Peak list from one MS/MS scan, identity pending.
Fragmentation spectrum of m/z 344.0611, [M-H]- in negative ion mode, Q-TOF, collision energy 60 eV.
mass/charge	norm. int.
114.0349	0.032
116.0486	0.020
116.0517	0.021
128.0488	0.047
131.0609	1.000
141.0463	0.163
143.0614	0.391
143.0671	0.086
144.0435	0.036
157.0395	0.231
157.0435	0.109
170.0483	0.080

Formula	C17H13ClFN3O2
Smiles	O=C(CNC(=O)c1c(F)cccc1Cl)Nc1cccc2[nH]ccc12
